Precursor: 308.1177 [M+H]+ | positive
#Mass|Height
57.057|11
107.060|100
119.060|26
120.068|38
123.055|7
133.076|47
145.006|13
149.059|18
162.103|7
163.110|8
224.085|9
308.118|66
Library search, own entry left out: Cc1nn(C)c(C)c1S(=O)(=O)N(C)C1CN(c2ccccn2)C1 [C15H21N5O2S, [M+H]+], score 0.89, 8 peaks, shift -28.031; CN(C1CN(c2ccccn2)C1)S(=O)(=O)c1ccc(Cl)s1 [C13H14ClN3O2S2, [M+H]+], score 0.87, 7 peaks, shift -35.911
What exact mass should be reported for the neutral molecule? 307.1103
Molecular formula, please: C13H17N5O2S
Key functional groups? sulfonamide, pyridine, pyrazole
Connectivity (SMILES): CN(C1CN(c2ccccn2)C1)S(=O)(=O)c1cnn(C)c1
Instrument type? Orbitrap ID-X
Collision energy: NCE 30%
